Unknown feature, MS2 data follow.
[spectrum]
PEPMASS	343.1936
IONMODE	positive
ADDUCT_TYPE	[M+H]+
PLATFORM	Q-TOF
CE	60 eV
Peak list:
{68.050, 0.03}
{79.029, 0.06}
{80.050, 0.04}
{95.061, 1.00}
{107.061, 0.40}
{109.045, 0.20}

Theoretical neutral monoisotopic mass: 342.1856
Major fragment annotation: 109.045 C7H6F+; 107.061 C6H7N2+; 95.061 C5H7N2+
MolecularFormula: C19H23FN4O
What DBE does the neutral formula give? 10
Annotated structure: CN(CCc1cnccn1)C(=O)NC1CCC(c2cccc(F)c2)C1
